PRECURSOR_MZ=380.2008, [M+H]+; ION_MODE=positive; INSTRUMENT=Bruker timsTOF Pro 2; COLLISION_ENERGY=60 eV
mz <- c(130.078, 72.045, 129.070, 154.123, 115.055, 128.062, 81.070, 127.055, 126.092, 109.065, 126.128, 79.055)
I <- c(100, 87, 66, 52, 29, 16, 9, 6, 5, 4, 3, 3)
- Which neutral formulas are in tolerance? C19H29N3O3S (+1.5 ppm), C22H25F4N (+3.2 ppm), C16H31Cl2N5O (+7.8 ppm); 55 CHNOPSFCl formulas within 10 ppm
- Elemental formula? C19H29N3O3S
- Determine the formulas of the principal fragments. 154.123 C9H16NO+, 130.078 C10H10+, 129.070 C10H9+, 115.055 C9H7+, 72.045 C3H6NO+
- Which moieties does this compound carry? amide; secondary amine; sulfonamide; benzene ring
- Putative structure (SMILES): CN(C)C(=O)C1CCCC(NC2CCCc3ccc(S(N)(=O)=O)cc32)C1
